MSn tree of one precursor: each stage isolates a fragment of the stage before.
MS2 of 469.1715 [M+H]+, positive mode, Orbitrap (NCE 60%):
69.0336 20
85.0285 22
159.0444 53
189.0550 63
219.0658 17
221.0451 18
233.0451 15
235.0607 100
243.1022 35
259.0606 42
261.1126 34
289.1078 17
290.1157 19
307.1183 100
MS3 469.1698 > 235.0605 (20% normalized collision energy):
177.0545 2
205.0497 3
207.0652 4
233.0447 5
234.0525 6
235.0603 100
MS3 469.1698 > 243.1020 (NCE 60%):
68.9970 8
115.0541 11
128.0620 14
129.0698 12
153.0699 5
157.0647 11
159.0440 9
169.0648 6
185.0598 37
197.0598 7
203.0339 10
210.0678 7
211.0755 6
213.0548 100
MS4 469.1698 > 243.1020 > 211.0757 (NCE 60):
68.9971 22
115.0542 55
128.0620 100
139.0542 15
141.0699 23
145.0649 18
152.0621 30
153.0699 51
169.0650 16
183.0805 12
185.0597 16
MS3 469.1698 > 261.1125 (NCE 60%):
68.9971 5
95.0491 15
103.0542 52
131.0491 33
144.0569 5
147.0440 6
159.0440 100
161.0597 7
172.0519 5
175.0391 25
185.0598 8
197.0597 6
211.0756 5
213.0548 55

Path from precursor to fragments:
C22H29O11+ -(C10H18O6)-> C12H11O5+
C22H29O11+ -(C7H14O8)-> C15H15O3+ -(CH4O)-> C14H11O2+
C22H29O11+ -(C7H12O7)-> C15H17O4+
Give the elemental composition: C22H28O11
To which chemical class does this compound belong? 1-benzopyrans
Structure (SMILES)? COc1c2c(cc3oc(COC4OC(CO)C(O)C(O)C4O)cc(=O)c13)OC(C(C)(C)O)C2
State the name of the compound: Prim-O-glucosylcimifugin
In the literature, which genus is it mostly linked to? Saposhnikovia
